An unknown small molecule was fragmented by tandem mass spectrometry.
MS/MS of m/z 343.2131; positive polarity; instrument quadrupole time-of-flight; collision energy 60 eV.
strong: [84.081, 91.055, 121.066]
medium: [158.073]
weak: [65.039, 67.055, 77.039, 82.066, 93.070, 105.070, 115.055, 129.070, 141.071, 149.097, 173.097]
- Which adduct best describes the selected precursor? [M+H]+
- Neutral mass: 342.2056
- State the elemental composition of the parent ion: C19H27N4O2+
- Propose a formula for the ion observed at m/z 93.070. C7H9+
- Single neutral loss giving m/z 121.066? C11H18N4O
- Substructure-indicative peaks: 91.055 = benzyl/tropylium; 84.081 = tetrahydropyridinium (piperidine type)
- Assigned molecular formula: C19H26N4O2
- Degree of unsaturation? 9
- Structure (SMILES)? COc1ccccc1CC(C)CC(=O)N1CCCC(n2cncn2)C1
- Name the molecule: 4-(2-methoxyphenyl)-3-methyl-1-[3-(1H-1,2,4-triazol-1-yl)piperidin-1-yl]butan-1-one
